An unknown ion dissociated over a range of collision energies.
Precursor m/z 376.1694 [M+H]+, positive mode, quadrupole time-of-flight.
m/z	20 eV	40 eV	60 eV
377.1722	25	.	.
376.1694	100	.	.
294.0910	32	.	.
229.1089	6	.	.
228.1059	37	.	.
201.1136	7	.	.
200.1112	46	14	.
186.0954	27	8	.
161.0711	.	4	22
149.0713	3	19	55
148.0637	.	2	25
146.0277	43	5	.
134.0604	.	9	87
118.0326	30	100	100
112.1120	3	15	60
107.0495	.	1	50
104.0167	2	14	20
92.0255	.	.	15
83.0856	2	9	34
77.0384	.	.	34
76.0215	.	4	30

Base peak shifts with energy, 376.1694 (C19H26N3O3S+) first, then 118.0326 (C4H8NOS+) at the top of the ramp.
FRAGMENTS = 294.0910 C13H16N3O3S+; 200.1112 C10H18NOS+; 186.0954 C9H16NOS+; 161.0711 C9H9N2O+; 149.0713 C8H9N2O+; 148.0637 C8H8N2O+; 118.0326 C4H8NOS+; 112.1120 C7H14N+
FORMULA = C19H25N3O3S
SMILES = COc1cccc(-c2noc(CSCC(=O)N(C)C3CCCCC3)n2)c1
